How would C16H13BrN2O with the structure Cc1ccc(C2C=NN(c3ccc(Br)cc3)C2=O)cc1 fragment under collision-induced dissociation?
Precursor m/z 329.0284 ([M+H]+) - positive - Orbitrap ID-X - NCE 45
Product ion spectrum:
105.070(21) [C8H9+]
117.057(38) [C8H7N+]
132.081(52) [C9H10N+]
158.060(100) [C10H8NO+]
169.960(18) [C6H5BrN+]
194.096(28) [C14H12N+]
223.099(12) [C15H13NO+]
250.110(19) [C16H14N2O+]
